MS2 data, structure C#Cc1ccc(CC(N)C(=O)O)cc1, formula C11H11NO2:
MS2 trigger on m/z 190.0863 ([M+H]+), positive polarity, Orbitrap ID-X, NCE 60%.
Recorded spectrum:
large	91.0541, 95.0490, 103.0541, 115.0542, 127.0542, 143.0731, 145.0649
medium	42.0338, 77.0384, 116.0620, 117.0698, 126.0464, 128.0620, 144.0809
